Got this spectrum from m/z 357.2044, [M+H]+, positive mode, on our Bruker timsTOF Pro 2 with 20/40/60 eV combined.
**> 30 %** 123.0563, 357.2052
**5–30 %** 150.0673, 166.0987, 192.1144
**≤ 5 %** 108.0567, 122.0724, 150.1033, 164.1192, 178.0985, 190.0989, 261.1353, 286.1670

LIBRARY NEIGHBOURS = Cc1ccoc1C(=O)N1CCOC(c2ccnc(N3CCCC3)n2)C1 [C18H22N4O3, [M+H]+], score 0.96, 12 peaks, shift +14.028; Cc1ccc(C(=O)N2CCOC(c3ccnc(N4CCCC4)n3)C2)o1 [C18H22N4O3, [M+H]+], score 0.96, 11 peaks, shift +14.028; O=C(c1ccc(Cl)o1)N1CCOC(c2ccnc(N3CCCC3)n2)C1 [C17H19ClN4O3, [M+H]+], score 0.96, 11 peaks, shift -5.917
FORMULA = C18H24N6O2
PRECURSOR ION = C18H25N6O2+
RDBE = 10
SMILES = Cc1cc(C(=O)N2CCOC(c3ccnc(N4CCCC4)n3)C2)n(C)n1
